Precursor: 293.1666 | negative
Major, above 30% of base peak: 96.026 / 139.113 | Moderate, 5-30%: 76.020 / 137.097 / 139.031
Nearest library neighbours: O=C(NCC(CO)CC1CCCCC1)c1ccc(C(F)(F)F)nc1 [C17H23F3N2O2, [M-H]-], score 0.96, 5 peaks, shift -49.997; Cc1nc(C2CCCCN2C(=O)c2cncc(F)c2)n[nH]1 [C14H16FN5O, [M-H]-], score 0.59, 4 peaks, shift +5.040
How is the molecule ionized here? [M-H]-
Which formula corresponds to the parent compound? C16H23FN2O2
Key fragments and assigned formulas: 139.113 C9H15O-, 96.026 C5H3FN-, 76.020 C5H2N-
Candidate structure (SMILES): Fc1cncc(C(=O)NCC(CO)CC2CCCCC2)c1
So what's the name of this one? N-[2-(cyclohexylmethyl)-3-hydroxypropyl]-5-fluoropyridine-3-carboxamide
Instrument: Bruker timsTOF Pro 2
Which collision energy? 40 eV
CCS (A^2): 175.4
